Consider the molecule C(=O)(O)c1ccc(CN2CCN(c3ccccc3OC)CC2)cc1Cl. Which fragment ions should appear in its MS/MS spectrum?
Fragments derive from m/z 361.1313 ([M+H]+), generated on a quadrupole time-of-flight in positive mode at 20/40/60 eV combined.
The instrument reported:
- Strong (> 30 %): 150.0922 [C9H12NO+] 361.1321 [C19H22ClN2O3+]
- Medium (5–30 %): 120.0451 [C7H6NO+] 134.0606 [C8H8NO+] 135.0684 192.1263 [C11H16N2O+]
- Weak (≤ 5 %): 141.0105 [C7H6ClO+] 169.0058 [C8H6ClO2+]
CCS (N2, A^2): 192.2
